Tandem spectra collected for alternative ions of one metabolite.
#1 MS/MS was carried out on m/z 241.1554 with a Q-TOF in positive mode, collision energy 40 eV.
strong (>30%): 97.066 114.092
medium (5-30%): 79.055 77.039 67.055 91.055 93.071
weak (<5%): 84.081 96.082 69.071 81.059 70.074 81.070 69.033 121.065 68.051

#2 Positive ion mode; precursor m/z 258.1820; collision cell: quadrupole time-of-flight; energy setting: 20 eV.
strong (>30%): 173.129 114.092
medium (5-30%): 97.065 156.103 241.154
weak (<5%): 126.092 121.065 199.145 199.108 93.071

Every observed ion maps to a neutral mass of 257.1747 from 241.1554 as [M+H-NH3]+; 257.1747 from 258.1820 as [M+H]+.
Chemical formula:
C12H23N3O3
Identify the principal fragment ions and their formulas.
from the [M+H]+ precursor, 241.154 C12H21N2O3+, 173.129 C8H17N2O2+, 156.103 C8H14NO2+, 114.092 C6H12NO+, 97.065 C6H9O+
Identify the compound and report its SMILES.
CC(C)NC(=O)NC(CC(N)=O)C1CCOCC1
